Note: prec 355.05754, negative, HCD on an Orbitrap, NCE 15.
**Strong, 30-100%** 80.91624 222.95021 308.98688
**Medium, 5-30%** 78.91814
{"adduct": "[M+Cl]-", "candidate_formulas": "C15H11F3N4O (-1.1 ppm), C10H17FN6OS2 (-2.5 ppm), C11H23Cl2FN2OS (-3.4 ppm); 39 CHNOPSFCl formulas within 5 ppm", "formula": "C15H11F3N4O"}
